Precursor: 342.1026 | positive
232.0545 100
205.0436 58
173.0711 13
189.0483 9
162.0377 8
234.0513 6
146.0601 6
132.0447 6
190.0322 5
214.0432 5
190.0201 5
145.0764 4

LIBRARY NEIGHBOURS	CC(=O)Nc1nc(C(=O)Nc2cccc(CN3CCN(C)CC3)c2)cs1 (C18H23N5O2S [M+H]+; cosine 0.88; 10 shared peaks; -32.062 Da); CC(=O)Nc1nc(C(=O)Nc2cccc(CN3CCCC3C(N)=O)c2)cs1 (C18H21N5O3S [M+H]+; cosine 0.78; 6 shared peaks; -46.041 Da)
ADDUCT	[M+H]+
NEUTRAL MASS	341.0946
FORMULA	C16H15N5O2S
GROUPS	amide, benzene ring, imidazole, thiazole
SMILES	CC(=O)Nc1nc(C(=O)Nc2cccc(Cn3ccnc3)c2)cs1
NAME	2-acetamido-N-{3-[(1H-imidazol-1-yl)methyl]phenyl}-1,3-thiazole-4-carboxamide
INSTRUMENT	Bruker timsTOF Pro 2
COLLISION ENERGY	40 eV
CCS	187.7
